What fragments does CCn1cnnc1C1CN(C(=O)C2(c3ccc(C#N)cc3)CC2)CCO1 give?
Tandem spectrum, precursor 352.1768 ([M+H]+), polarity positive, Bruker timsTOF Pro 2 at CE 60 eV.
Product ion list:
S [30-100%] | 115.055 116.050 140.050 142.066
M [5-30%] | 89.039
CCS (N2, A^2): 183.7
